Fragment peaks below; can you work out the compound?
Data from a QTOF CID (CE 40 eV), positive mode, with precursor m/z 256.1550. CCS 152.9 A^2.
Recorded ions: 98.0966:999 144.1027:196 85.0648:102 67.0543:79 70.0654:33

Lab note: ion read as [M+H]+, so M = 256.1550 - 1.0073 = 255.1477 Da.
Candidates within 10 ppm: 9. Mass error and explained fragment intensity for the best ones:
C13H21NO4 +2.6 ppm, 100%
C14H17N5 -2.6 ppm, 86%
C7H22N5O3P +6.7 ppm, 94%
C13H22ClN3 -9.8 ppm, 86%
Highest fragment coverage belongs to C13H21NO4, which deviates by +2.6 ppm and has RDBE 4.
What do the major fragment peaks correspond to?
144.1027 C7H14NO2+, loss of C6H8O2
98.0966 C6H12N+, loss of C7H10O4
85.0648 C5H9O+, loss of C8H13NO3
70.0654 C4H8N+, loss of C9H14O4
67.0543 C5H7+, loss of C8H15NO4
The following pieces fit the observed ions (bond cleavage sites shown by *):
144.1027 *N1CCCC(C)C1C(=O)O
98.0966 *C1C(C)CCCN1*
85.0648 *C1CCCOC1
67.0543 *CCCC(*)C
The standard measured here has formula C13H21NO4 and structure CC1CCCN(C(=O)C2CCCOC2)C1C(=O)O.
